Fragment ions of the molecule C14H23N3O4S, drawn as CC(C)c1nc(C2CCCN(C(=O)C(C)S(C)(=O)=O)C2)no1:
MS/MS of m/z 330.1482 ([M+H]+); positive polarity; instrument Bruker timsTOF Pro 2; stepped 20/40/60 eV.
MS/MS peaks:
mz,intensity,formula
68.0498,5,C4H6N+
82.0652,7,C5H8N+
83.0729,12,C5H9N+
96.0560,11,
107.0608,6,C6H7N2+
108.0683,6,C6H8N2+
109.0768,12,C6H9N2+
123.0558,6,C6H7N2O+
124.0874,13,C6H10N3+
125.0949,6,C8H13O+
126.1031,98,C6H12N3+
152.0825,7,C7H10N3O+
166.0989,8,C8H12N3O+
167.1052,4,
180.1136,6,C9H14N3O+
196.1451,69,C10H18N3O+
251.1632,4,C13H21N3O2+
260.1070,63,C10H18N3O3S+
262.1044,4,
330.1491,100,C14H24N3O4S+
Collision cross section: 167.1
